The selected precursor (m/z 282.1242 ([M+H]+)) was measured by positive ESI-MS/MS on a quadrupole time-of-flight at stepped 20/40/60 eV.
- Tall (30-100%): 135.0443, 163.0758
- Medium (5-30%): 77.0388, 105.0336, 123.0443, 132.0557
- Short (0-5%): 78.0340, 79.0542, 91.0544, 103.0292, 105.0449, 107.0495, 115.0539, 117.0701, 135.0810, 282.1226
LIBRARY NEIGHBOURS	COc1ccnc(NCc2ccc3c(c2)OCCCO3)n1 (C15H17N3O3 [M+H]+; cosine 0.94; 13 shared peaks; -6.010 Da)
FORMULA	C16H15N3O2
FRAGMENTS	163.0758 C10H11O2+, 135.0443 C8H7O2+, 132.0557 C7H6N3+
DIAGNOSTIC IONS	107.0495 = hydroxybenzyl; 91.0544 = benzyl/tropylium; 77.0388 = phenyl
SMILES	N#Cc1cccnc1NCc1ccc2c(c1)OCCCO2
